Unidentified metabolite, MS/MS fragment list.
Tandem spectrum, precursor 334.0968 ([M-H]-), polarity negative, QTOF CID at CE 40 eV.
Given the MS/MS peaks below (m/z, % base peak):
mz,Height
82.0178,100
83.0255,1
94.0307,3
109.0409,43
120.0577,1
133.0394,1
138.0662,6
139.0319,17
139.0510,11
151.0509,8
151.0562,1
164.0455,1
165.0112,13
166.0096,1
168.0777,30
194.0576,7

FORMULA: C16H18ClN3O3
GROUPS: amide; benzene ring; pyrazole; aryl chloride
SMILES: Cc1cccc(CC(=O)NC2COCC2Oc2cn[nH]c2)c1Cl
NAME: 2-(2-chloro-3-methylphenyl)-N-[(3S,4S)-4-(1H-pyrazol-4-yloxy)oxolan-3-yl]acetamide
